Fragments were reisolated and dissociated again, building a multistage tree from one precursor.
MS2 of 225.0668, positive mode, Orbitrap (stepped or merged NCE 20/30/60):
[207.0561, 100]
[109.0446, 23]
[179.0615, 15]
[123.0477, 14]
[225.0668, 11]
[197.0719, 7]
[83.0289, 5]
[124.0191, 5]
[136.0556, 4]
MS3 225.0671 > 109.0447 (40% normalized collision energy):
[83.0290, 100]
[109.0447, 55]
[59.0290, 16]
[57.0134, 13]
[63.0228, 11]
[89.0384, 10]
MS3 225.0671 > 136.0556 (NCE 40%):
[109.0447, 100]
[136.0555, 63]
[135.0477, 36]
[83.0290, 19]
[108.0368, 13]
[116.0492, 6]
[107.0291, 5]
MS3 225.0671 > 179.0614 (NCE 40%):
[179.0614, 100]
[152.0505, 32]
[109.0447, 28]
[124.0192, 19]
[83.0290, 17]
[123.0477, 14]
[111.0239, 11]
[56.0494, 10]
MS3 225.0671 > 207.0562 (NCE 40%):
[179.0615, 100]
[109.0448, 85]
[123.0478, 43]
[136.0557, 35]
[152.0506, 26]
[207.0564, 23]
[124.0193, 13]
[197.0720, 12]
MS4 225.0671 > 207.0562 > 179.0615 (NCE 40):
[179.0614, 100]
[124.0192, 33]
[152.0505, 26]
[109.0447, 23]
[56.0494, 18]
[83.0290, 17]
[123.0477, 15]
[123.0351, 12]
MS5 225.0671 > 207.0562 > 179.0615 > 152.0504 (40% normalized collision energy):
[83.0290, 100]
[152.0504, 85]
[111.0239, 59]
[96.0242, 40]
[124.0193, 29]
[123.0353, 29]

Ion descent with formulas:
C10H10FN2O3+ -(C2H3NO3)-> C8H7FN+
C10H10FN2O3+ -(CH2O2)-> C9H8FN2O+
C10H10FN2O3+ -(H2O)-> C10H8FN2O2+ -(CO)-> C9H8FN2O+ -(CHN)-> C8H7FNO+
Q: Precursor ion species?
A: [M+H]+
Q: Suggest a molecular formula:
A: C10H9FN2O3
Q: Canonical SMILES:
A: O=C(O)c1cc(N2CCNC2=O)ccc1F
